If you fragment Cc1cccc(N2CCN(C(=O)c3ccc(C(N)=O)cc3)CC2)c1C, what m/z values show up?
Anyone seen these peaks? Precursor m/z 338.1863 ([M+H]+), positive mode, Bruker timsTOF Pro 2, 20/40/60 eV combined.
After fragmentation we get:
MAJOR [> 30 %]:
103.019 [C7H3O+],148.040 [C8H6NO2+],338.187 [C20H24N3O2+]
MODERATE [5–30 %]:
75.024 [C6H3+],120.045 [C7H6NO+],217.098 [C12H13N2O2+],295.145 [C18H19N2O2+]
MINOR [≤ 5 %]:
92.051 [C6H6N+],189.140 [C12H17N2+],191.083 [C10H11N2O2+]
Collision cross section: 191.6
